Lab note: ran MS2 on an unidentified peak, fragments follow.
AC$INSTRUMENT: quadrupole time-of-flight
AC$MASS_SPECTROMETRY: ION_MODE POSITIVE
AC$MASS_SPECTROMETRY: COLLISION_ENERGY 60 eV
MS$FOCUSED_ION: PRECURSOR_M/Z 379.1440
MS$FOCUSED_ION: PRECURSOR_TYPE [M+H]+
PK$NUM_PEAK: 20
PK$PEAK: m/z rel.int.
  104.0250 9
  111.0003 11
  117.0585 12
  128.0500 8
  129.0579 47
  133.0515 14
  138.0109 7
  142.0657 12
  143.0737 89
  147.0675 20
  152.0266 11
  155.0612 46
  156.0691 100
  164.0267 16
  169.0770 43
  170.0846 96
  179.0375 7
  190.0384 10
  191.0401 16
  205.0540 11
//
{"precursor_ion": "C20H20ClN6+", "fragments": "170.0846 C11H10N2+; 156.0691 C10H8N2+; 129.0579 C9H7N+", "formula": "C20H19ClN6", "rdbe": "14", "smiles": "CC1(C)Cc2c(cnn2-c2ccccc2Cl)CN(c2ccnc(C#N)n2)C1", "name": "4-[1-(2-chlorophenyl)-7,7-dimethyl-1H,4H,5H,6H,7H,8H-pyrazolo[4,3-c]azepin-5-yl]pyrimidine-2-carbonitrile"}
